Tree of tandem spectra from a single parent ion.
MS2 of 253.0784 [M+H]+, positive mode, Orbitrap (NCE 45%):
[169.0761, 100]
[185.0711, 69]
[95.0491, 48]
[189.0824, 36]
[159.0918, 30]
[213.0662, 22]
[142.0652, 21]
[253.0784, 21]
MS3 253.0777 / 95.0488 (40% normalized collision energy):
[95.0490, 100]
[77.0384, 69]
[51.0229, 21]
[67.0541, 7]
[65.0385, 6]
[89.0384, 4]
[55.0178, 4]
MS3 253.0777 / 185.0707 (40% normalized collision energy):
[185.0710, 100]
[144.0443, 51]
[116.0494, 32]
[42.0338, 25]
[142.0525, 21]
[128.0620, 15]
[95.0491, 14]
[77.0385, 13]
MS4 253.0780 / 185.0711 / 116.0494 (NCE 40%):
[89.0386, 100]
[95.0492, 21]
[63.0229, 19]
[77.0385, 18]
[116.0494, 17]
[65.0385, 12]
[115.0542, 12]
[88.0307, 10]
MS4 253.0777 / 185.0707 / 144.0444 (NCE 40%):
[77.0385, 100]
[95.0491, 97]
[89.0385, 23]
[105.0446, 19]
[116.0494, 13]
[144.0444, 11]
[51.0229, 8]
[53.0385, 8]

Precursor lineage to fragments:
C12H11F2N2O2+, minus CH2F2O gives C11H9N2O+, minus C2H3N gives C9H6NO+
1. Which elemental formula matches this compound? C12H10F2N2O2
2. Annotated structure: Cc1nn(-c2ccccc2)c(C(F)F)c1C(=O)O
